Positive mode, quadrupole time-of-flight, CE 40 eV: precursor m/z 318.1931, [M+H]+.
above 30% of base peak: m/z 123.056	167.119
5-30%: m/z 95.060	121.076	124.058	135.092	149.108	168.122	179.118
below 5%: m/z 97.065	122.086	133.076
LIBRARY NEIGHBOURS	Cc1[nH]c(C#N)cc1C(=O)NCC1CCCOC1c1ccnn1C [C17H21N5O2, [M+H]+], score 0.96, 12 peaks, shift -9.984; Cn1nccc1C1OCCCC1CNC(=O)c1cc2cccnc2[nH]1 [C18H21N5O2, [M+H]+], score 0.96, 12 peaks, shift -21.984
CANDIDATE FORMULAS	C16H23N5O2 (+2.0 ppm), C14H28N3O3P (-3.2 ppm), C13H27N5O2S (-8.6 ppm); 15 CHNOPSFCl formulas within 10 ppm
FORMULA	C16H23N5O2
FRAGMENTS	179.118 C10H15N2O+; 167.119 C9H15N2O+; 123.056 C6H7N2O+
SMILES	c1cnn(C)c1C1OCCCC1CNC(=O)c1cc(CC)n[nH]1
